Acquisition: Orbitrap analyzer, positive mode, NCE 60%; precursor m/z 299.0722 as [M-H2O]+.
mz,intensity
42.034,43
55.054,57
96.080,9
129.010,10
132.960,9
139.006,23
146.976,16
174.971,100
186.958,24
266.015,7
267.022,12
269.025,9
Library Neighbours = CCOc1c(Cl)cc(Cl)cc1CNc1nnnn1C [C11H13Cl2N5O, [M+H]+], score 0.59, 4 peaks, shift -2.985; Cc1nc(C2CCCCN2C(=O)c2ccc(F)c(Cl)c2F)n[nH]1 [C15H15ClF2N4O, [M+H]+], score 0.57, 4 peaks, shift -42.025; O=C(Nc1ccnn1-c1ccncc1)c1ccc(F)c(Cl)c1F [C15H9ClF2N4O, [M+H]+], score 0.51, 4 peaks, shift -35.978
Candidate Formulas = C15H15N3O3S (-0.3 ppm), C13H9F2N7O (-1.1 ppm), C23H11NO (-2.4 ppm), C17H16ClNO3 (+4.5 ppm); 29 CHNOPSFCl formulas within 5 ppm
Formula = C15H15N3O3S
Fragments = 269.025 C13H7N3O2S+, 267.022 C14H7N2O2S+, 55.054 C4H7+
Groups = pyridine; thiophene; pyrimidine
Smiles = Cn1c(=O)n(CC2CCCO2)c(=O)c2c3cccnc3sc21
